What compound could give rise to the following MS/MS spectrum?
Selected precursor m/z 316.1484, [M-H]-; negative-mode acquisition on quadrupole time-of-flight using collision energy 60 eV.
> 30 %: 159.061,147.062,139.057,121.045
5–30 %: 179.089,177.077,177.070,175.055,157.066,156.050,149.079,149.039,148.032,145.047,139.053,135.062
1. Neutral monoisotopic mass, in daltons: 317.1540
2. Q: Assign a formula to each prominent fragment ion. 179.089 C11H12FO-; 159.061 C11H8F-; 147.062 C10H8F-; 135.062 C9H8F-; 121.045 C8H6F-
3. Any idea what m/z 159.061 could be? C11H8F-
4. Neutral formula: C17H20FN3O2
5. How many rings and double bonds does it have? 9
6. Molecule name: N-(1-ethyl-1H-pyrazol-4-yl)-4-(3-fluorophenyl)oxane-4-carboxamide
7. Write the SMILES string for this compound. CCn1cc(NC(=O)C2(c3cccc(F)c3)CCOCC2)cn1
